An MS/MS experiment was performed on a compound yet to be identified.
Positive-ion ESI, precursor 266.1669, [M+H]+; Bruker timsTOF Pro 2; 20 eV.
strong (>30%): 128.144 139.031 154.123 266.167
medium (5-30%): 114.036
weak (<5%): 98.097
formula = C14H20FN3O
smiles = CCC1CCCN(C(=O)Nc2ccncc2F)CC1
